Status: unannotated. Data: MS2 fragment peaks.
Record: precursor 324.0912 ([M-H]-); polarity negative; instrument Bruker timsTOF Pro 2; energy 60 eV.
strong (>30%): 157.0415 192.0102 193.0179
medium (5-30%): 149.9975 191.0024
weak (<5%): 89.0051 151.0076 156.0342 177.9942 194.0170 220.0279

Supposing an [M-H]- ion, M works out to 324.0912 + 1.0073 = 325.0985 Da.
Mass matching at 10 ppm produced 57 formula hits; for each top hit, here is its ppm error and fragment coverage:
C18H16ClN3O +0.9 ppm, 95%
C17H16N3O2P +1.4 ppm, 95%
C14H17FN3O3P -2.1 ppm, 95%
C8H14ClF2N9O +2.1 ppm, 96%
Equal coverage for C18H16ClN3O and C8H14ClF2N9O in the MS/MS; the formula we report is C18H16ClN3O (+0.9 ppm, RDBE 12).
Assigned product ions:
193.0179 C9H6ClN2O-, loss of C9H9N
192.0102 C9H5ClN2O-, loss of C9H10N
191.0024 C9H4ClN2O-, loss of C9H11N
157.0415 C9H5N2O-, loss of C9H10ClN
149.9975 C7H3ClN2-, loss of C11H12NO
Identified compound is 7-chloro-2-[(1,2,3,4-tetrahydroisoquinolin-2-yl)methyl]-3,4-dihydroquinazolin-4-one; C18H16ClN3O; [nH]1c(CN2CCc3ccccc3C2)nc2cc(Cl)ccc2c1=O
